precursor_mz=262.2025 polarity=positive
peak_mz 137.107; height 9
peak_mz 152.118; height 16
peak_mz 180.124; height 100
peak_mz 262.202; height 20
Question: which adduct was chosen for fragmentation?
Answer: [M+H]+
Question: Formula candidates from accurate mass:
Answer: C14H23N5 (-0.5 ppm), C13H27NO4 (+4.7 ppm), C11H24FN5O (-4.8 ppm)
Question: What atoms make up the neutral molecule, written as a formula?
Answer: C14H23N5
Question: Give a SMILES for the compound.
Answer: C1CCC(n2nnnc2N2CCC(C3CC3)C2)CC1
Question: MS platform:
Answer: Orbitrap ID-X
Question: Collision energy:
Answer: 20% (normalized)
